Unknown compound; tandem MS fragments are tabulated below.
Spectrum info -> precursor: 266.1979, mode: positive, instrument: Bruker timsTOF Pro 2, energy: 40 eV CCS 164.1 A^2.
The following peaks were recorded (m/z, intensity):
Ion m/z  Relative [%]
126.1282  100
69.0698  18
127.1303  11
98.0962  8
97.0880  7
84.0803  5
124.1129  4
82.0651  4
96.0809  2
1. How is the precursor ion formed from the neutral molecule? [M+H]+
2. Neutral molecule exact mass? 265.1903
3. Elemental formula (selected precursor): C13H24N5O+
4. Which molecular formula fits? C13H23N5O
5. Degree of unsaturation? 5
6. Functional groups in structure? tertiary amine, urea, piperidine, pyrazole
7. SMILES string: CCN1CCC(N(C)C(=O)Nc2cn[nH]c2)C(C)C1
8. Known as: 1-(1-ethyl-3-methylpiperidin-4-yl)-1-methyl-3-(1H-pyrazol-4-yl)urea
